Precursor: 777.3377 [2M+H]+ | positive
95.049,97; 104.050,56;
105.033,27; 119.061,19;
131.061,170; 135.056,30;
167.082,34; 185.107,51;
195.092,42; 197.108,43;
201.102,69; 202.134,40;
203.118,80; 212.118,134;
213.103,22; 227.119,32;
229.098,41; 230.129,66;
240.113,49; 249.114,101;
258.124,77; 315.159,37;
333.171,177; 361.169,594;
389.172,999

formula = C21H20N6O2
smiles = c1(-c2ccccc2)nnn(CC(=O)N2c3ccccc3NC(=O)C23CCCC3)n1
name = 1'-[2-(5-phenyl-2H-1,2,3,4-tetrazol-2-yl)acetyl]-3',4'-dihydro-1'H-spiro[cyclopentane-1,2'-quinoxalin]-3'-one
instrument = Bruker timsTOF Pro 2
collision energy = stepped 20/40/60 eV
ccs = 266.3
